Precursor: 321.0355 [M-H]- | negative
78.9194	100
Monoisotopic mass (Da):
322.0429
Best-fit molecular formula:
C13H15BrN4O
Characteristic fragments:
78.9194 = bromide
Canonical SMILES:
n1cc(Br)cc(C(=O)NCc2c(C)nn(C)c2C)c1
Can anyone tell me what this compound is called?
5-bromo-N-[(1,3,5-trimethyl-1H-pyrazol-4-yl)methyl]pyridine-3-carboxamide
MS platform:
Bruker timsTOF Pro 2
Which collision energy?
60 eV
CCS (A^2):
171.0
